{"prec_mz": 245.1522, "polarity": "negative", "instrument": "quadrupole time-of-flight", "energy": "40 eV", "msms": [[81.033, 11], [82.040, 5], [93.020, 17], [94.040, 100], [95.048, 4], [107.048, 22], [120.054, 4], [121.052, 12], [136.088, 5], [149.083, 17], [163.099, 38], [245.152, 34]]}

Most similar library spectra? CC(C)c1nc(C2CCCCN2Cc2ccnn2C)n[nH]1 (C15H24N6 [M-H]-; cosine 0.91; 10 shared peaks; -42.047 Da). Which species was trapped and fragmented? [M-H]-. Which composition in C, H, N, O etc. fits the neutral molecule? C12H18N6. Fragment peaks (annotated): 163.099 C8H11N4-, 149.083 C7H9N4-, 107.048 C5H5N3-, 94.040 C4H4N3-, 93.020 C3HN4-. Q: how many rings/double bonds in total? 7. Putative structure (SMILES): Cn1nccc1CN1CCCCC1c1nc[nH]n1. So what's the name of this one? 1-[(1-methyl-1H-pyrazol-5-yl)methyl]-2-(1H-1,2,4-triazol-3-yl)piperidine.
